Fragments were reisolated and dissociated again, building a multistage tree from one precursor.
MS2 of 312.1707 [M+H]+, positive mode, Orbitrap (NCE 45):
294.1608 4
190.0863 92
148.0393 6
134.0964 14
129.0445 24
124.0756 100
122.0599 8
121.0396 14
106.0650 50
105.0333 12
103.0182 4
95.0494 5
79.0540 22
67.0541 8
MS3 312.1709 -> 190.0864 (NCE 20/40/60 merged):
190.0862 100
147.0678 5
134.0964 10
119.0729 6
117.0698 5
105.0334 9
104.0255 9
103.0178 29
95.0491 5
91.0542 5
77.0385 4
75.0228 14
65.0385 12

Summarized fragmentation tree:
C18H22N3O2+ -(C7H10N2)-> C11H12NO2+
formula	C18H21N3O2
smiles	Cc1cc(C)nc(NC(=O)c2ccc(C(=O)NC(C)C)cc2)c1
